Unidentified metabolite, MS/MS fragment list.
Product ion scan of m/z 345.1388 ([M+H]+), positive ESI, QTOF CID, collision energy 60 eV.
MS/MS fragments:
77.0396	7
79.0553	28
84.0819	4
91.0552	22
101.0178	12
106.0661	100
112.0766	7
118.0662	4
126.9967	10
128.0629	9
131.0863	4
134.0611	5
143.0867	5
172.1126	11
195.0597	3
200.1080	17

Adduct [M+H]+ -> M = 345.1388 - 1.0073 = 344.1315 Da
formula_candidates=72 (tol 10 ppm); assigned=C17H20N4O2S; error=+2.4 ppm; rdbe=10
Reading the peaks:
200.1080 C13H14NO+, loss of C4H7N3OS
172.1126 C12H14N+, loss of C5H7N3O2S
126.9967 C4H3N2OS+, loss of C13H18N2O
106.0661 C7H8N+, loss of C10H13N3O2S
101.0178 C3H5N2S+, loss of C14H16N2O2
91.0552 C7H7+, loss of C10H14N4O2S; benzyl/tropylium
79.0553 C6H7+, loss of C11H14N4O2S
Assign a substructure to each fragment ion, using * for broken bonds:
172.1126 *C1CCN(C(*)c2ccccc2)CC1
126.9967 *C(=O)Nc1nccs1
101.0178 *Nc1nccs1
91.0552 *C(*)c1ccccc1
Annotation: NC(=O)C(c1ccccc1)N1CCC(C(=O)Nc2nccs2)CC1, C17H20N4O2S
